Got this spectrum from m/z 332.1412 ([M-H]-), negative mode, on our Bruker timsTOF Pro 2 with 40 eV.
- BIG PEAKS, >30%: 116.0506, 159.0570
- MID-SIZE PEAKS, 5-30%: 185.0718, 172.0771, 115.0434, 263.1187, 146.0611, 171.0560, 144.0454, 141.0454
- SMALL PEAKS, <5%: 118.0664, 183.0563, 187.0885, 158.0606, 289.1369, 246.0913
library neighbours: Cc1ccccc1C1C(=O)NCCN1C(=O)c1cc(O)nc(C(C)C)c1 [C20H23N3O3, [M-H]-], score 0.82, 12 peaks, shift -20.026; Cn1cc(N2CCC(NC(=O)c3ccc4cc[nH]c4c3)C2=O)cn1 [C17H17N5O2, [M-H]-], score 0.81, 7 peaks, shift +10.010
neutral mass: 333.1477
formula: C20H19N3O2
smiles: Cc1ccccc1C1C(=O)NCCN1C(=O)c1cccc(CC#N)c1
